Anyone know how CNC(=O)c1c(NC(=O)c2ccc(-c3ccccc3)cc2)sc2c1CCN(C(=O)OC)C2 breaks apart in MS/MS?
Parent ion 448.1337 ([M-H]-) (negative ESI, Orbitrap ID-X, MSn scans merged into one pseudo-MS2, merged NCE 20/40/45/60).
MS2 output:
strong (>30%): 150.0017 [C7H4NOS-] 210.0922 327.1136 65.9985 [C3NO-]
medium (5-30%): 448.1340 [C24H22N3O4S-] 90.0349 [C6H4N-] 304.0798 [C19H14NOS-] 153.0710 [C12H9-] 64.0192 [C4H2N-] 56.9803 242.0973 361.1011 [C21H17N2O2S-] 122.0070 [C6H4NS-]
weak (<5%): 79.0189 50.0035 [C3N-] 283.0874 330.0589 [C20H12NO2S-] 74.0036 123.0148 [C6H5NS-] 299.1187
